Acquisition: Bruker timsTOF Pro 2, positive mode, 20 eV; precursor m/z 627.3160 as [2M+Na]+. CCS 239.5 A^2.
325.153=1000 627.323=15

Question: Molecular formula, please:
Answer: C17H22N2O3
Question: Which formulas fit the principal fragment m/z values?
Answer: 325.153 C17H22N2NaO3+
